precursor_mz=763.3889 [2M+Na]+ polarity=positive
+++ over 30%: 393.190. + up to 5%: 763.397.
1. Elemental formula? C20H26N4O3
2. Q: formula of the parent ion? C40H52N8NaO6+
3. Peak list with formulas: 393.190 C20H26N4NaO3+
4. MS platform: Bruker timsTOF Pro 2
5. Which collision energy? 20 eV
6. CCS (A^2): 274.6
